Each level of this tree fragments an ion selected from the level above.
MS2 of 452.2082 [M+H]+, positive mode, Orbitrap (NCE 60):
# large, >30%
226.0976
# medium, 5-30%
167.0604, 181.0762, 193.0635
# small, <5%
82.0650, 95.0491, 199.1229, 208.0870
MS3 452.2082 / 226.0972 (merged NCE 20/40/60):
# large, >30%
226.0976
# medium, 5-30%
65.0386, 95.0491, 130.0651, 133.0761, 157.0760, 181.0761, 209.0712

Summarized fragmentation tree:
C27H26N5O2+, minus C14H14N2O gives C13H12N3O+
{"formula": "C27H25N5O2", "smiles": "Cc1nn(-c2ccccc2)c2nc(C(=O)N3CCC(C4C(=O)Nc5ccccc54)CC3)ccc12"}
